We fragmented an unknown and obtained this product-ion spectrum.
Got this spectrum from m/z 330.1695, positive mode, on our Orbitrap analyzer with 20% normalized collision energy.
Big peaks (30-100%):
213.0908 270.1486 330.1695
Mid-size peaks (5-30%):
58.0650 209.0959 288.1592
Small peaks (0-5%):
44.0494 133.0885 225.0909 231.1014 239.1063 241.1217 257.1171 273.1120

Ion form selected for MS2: [M+H]+. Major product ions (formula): 288.1592 C17H22NO3+; 273.1120 C16H17O4+; 270.1486 C17H20NO2+; 231.1014 C14H15O3+; 225.0909 C15H13O2+; 213.0908 C14H13O2+; 209.0959 C15H13O+; 58.0650 C3H8N+. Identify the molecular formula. C19H23NO4. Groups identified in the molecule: ester, methoxy, tertiary amine, benzene ring. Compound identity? O-Acetylgalanthamine. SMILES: COc1ccc2c3c1OC1CC(OC(C)=O)C=CC31CCN(C)C2.
